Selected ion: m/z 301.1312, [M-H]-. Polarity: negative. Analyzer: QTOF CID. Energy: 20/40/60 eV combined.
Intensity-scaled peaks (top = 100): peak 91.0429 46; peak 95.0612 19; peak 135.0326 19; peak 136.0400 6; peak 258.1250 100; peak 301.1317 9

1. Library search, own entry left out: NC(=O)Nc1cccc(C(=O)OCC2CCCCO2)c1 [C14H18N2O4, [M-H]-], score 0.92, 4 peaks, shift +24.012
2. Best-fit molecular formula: C15H18N4O3
3. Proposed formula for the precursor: C15H17N4O3-
4. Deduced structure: Cc1cc(C)n(CCOC(=O)c2ccc(NC(N)=O)cc2)n1
